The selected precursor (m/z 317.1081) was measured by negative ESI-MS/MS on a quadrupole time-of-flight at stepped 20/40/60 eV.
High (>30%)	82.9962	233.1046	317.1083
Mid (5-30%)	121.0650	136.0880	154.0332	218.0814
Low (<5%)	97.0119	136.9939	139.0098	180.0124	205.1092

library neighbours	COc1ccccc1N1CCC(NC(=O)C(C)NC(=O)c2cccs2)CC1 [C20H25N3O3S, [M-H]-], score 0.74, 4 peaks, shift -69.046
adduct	[M-H]-
neutral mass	318.1150
formula	C15H18N4O2S
smiles	CN(CC(=O)Nc1cc(C2CC2)nn1C)C(=O)c1cccs1
name	N-(3-cyclopropyl-1-methyl-1H-pyrazol-5-yl)-2-[N-methyl-1-(thiophen-2-yl)formamido]acetamide
